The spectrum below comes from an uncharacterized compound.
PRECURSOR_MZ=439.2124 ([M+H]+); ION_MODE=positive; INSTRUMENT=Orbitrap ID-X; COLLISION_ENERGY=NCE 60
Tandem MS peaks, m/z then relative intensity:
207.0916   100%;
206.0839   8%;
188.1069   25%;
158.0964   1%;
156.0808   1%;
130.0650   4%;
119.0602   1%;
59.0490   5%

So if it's [M+H]+, the molecule itself is 439.2124 - 1.0073 = 438.2051 Da.
Candidates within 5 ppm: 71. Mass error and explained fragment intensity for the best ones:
C17H24F2N10O2 -0.1 ppm, 100%
C27H26N4O2 -1.0 ppm, 100%
C18H28FN8O2P -1.3 ppm, 100%
C22H26F4N4O +1.9 ppm, 100%
C20H23FN10O +2.5 ppm, 100%
Parsimony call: C27H26N4O2 (-1.0 ppm, RDBE 17) beats C17H24F2N10O2, which covers the fragments equally but needs more heteroatom kinds.
So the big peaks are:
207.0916 C14H11N2+, loss of C13H16N2O2
206.0839 C14H10N2+, loss of C13H17N2O2
188.1069 C12H14NO+, loss of C15H13N3O
130.0650 C9H8N+, loss of C18H19N3O2; indolylmethyl (quinolinium)
59.0490 C3H7O+, loss of C24H20N4O
Record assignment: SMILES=COCCn1cc(CC(=O)NC(c2ccccc2)c2nc3ccccc3[nH]2)c2ccccc21; formula=C27H26N4O2
